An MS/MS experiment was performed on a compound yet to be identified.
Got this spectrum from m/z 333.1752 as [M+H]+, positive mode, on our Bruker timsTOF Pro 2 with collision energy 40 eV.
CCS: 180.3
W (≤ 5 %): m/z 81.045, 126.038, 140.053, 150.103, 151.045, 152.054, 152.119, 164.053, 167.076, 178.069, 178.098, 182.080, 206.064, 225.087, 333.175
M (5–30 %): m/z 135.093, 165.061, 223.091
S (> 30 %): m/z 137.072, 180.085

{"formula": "C17H24N4OS", "smiles": "CCc1cc(C(=O)N2CCCC(c3nc(C)c(C)s3)C2)n(C)n1"}
